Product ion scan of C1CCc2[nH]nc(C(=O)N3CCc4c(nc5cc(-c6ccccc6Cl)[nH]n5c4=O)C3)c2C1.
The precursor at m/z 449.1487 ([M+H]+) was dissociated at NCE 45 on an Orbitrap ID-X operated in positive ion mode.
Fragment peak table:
tall (> 30 %) | 149.0709	167.0815	301.0852
short (≤ 5 %) | 272.0588	273.0906	299.0694
